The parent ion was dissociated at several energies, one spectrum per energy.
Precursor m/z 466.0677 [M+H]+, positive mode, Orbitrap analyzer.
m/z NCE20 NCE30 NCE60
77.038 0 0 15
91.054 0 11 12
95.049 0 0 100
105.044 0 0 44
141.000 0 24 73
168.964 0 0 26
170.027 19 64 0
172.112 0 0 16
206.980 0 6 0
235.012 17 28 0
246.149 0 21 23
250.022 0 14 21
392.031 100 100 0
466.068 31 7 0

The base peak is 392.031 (C18H19BrNO2S+) when the collision energy is low and 95.049 (C6H7O+) when it is high.
{"fragments": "392.031 C18H19BrNO2S+; 250.022 C12H13BrN+; 246.149 C15H20NO2+; 235.012 C12H12Br+; 170.027 C7H8NO2S+; 168.964 C7H6Br+; 141.000 C6H5O2S+; 95.049 C6H7O+", "formula": "C21H24BrNO4S", "smiles": "CCOC(=O)C1(Cc2ccccc2Br)CCN(S(=O)(=O)c2ccccc2)CC1"}
